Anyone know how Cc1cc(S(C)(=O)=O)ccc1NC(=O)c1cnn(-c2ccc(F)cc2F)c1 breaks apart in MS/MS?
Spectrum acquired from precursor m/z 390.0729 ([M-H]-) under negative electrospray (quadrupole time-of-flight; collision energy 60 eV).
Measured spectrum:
tall: m/z 105.0576	121.0529	159.0360	169.0204
medium: m/z 88.0186	108.0245	128.0315	139.0304	184.0426
short: m/z 113.0216
